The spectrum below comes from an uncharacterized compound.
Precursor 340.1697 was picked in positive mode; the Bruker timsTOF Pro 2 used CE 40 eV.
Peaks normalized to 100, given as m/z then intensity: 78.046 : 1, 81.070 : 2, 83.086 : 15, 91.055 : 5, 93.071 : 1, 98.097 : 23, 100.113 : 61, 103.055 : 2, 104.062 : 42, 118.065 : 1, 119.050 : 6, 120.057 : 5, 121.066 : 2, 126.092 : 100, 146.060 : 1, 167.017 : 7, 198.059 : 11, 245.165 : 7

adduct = [M+H]+
neutral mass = 339.1617
precursor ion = C16H26N3O3S+
fragments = 245.165 C15H21N2O+, 198.059 C9H12NO2S+, 167.017 C8H7O2S+, 126.092 C7H12NO+, 104.062 C8H8+, 100.113 C6H14N+, 98.097 C6H12N+, 83.086 C6H11+
diagnostic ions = 91.055 = benzyl/tropylium
formula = C16H25N3O3S
rdbe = 6
groups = sulfonamide, urea, benzene ring
smiles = CNS(=O)(=O)Cc1ccc(CNC(=O)N2CCCCCC2)cc1
